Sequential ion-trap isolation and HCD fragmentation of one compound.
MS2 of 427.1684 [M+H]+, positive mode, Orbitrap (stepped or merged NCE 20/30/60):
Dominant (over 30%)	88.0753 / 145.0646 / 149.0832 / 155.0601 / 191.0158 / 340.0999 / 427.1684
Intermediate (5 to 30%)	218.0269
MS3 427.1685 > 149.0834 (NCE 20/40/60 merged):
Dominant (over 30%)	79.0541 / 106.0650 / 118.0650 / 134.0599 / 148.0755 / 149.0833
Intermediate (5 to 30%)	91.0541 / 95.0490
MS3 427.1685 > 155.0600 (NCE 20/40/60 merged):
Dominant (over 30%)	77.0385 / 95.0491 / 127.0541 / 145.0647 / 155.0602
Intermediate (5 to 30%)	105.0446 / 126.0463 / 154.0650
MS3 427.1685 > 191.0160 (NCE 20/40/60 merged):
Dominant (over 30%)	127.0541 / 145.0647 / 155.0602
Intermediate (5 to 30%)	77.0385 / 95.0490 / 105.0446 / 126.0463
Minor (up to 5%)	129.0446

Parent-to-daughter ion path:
C23H27N2O4S+ -(C14H16NO3S)-> C9H11NO+
C23H27N2O4S+ -(C13H20N2O2)-> C10H7O2S+
What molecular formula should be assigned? C23H26N2O4S. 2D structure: COc1cccc(C(CNS(=O)(=O)c2cccc3ccccc23)N2CCOCC2)c1.
